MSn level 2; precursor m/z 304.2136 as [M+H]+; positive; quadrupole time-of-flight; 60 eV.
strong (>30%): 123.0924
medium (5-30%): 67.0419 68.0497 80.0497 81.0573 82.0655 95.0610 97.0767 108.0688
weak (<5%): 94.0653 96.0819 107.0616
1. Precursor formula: C16H26N5O+
2. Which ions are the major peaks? 123.0924 C7H11N2+; 95.0610 C5H7N2+; 82.0655 C5H8N+
3. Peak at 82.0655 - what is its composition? C5H8N+
4. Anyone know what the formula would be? C16H25N5O
5. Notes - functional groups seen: secondary amine, imidazole, pyrazole
6. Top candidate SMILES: CCc1nn(C)cc1CNC1CCCOC1c1nccn1C
7. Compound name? (2S,3S)-N-[(3-ethyl-1-methyl-1H-pyrazol-4-yl)methyl]-2-(1-methyl-1H-imidazol-2-yl)oxan-3-amine
